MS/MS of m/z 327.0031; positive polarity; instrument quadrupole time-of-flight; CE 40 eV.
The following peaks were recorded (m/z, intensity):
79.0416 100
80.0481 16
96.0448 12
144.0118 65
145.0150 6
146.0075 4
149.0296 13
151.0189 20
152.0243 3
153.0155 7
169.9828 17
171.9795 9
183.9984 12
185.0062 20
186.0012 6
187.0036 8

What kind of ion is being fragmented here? [M+H]+
What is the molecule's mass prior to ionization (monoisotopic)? 325.9950
Precursor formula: C13H12ClN2O2S2+
Annotated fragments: 169.9828 C7H5ClNS+, 144.0118 C5H6NO2S+, 79.0416 C5H5N+
m/z 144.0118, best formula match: C5H6NO2S+
What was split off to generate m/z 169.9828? C6H7NO2S
What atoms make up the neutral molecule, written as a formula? C13H11ClN2O2S2
Ring/double-bond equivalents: 9
Groups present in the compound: aniline nitrogen, sulfonamide, thioether, benzene ring, pyridine, aryl chloride
Structure, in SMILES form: O=S(=O)(c1cccnc1)N1CCSc2ccc(Cl)cc21
